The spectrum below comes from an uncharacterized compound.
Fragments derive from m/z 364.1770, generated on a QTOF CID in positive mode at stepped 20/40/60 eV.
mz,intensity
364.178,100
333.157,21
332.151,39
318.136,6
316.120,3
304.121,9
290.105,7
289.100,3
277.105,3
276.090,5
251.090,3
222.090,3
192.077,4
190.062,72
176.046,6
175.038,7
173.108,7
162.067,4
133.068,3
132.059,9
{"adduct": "[M+H]+", "neutral_losses": "CH4O (methanol) to 332.151", "formula": "C20H21N5O2", "smiles": "COc1c(C(=O)N2CCN(C3CC3)c3ccccc32)cnc2c1cnn2C"}
